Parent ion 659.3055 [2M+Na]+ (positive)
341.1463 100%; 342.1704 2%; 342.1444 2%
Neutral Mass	318.1580
Formula	C17H22N2O4
Instrument	Bruker timsTOF Pro 2
Collision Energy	60 eV
Ccs	264.8
